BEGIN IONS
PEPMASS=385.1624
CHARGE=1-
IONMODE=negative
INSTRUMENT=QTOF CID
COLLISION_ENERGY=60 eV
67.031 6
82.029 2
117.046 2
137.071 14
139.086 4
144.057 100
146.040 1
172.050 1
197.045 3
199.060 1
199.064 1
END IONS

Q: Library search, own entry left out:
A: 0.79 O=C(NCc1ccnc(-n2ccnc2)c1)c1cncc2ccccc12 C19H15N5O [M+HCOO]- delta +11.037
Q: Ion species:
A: [M+HCOO]-
Q: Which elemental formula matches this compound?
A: C17H20N6O2
Q: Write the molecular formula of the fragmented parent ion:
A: C18H21N6O4-
Q: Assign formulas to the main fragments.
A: 144.057 C8H6N3-, 137.071 C7H9N2O-, 67.031 C3H3N2-
Q: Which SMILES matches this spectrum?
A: O=C1CC2(CCN(C(=O)NCc3ccnc(-n4cccn4)c3)C2)CN1
